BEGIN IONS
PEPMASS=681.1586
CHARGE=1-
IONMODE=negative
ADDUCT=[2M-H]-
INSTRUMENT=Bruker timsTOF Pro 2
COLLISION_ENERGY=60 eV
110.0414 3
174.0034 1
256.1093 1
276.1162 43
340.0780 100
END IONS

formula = C14H16FN3O4S
fragments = 110.0414 C6H5FN-
smiles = NS(=O)(=O)c1ccc(C(=O)N2C3CCC2CC(=O)NC3)c(F)c1
